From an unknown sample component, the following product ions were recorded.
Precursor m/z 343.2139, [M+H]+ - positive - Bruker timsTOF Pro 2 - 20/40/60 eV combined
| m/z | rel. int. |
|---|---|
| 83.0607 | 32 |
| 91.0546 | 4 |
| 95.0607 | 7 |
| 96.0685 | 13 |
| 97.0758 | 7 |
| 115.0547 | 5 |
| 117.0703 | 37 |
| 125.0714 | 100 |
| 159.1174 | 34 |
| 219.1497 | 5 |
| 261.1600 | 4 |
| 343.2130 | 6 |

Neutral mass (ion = [M+H]+): 343.2139 - 1.0073 = 342.2066 Da.
Within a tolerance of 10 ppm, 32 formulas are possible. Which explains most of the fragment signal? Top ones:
C16H27FN4O3 -0.3 ppm, 93%
C19H26N4O2 +3.1 ppm, 97%
C12H23FN10O +7.6 ppm, 95%
Most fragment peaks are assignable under C19H26N4O2, so it is kept (+3.1 ppm, RDBE 9).
Fragments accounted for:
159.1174 C12H15+, loss of C7H12N4O2
125.0714 C6H9N2O+, loss of C13H18N2O
117.0703 C9H9+, loss of C10H18N4O2
97.0758 C5H9N2+, loss of C14H18N2O2
96.0685 C5H8N2+, loss of C14H19N2O2
95.0607 C5H7N2+, loss of C14H20N2O2
83.0607 C4H7N2+, loss of C15H20N2O2
The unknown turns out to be 1-(4,4-dimethyl-1,2,3,4-tetrahydronaphthalen-1-yl)-3-[2-hydroxy-1-(1-methyl-1H-pyrazol-4-yl)ethyl]urea; its formula is C19H26N4O2 and its SMILES is Cn1cc(C(CO)NC(=O)NC2CCC(C)(C)c3ccccc32)cn1.
Note: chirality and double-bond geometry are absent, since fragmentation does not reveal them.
